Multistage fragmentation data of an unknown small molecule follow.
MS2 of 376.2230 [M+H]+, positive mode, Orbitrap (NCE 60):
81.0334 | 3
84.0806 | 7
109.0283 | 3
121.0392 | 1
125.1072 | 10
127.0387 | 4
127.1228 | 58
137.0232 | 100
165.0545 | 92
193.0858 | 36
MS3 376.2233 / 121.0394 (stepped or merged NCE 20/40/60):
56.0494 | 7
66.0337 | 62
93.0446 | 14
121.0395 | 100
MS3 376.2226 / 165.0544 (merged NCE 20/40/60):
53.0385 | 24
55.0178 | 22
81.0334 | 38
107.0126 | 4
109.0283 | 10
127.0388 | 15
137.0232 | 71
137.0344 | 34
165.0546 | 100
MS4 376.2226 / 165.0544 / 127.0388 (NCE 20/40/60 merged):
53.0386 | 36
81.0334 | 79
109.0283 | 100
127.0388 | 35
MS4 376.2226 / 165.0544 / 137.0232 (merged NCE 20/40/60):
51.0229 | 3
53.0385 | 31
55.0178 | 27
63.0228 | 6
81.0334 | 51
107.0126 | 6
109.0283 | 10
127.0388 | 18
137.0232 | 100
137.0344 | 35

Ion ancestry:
C20H30N3O4+, minus C14H25NO3 gives C6H5N2O+
C20H30N3O4+, minus C11H21N3O gives C9H9O3+, minus C3H2 gives C6H7O3+
C20H30N3O4+, minus C11H21N3O gives C9H9O3+, minus C2H4 gives C7H5O3+
FORMULA	C20H29N3O4
SMILES	CCOc1ccc(C(=O)NCC(=O)N2CCN3CCCC3C2)cc1OCC
